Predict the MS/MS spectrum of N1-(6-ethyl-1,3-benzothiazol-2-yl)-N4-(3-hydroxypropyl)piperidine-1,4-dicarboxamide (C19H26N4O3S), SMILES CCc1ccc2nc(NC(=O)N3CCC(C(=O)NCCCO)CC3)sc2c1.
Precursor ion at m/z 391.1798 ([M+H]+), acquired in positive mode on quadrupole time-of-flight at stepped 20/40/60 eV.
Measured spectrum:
strong (>30%): 112.0762 [C6H10NO+] 187.1448 [C9H19N2O2+] 205.0436 [C10H9N2OS+]
medium (5-30%): 84.0809 [C5H10N+] 177.0123 [C8H5N2OS+] 190.0201 [C9H6N2OS+] 207.0404
weak (<5%): 76.0759 [C3H10NO+] 94.0655 [C6H8N+] 150.0016 162.0249 [C8H6N2S+] 169.1337 [C9H17N2O+] 178.0326 391.1802 [C19H27N4O3S+]
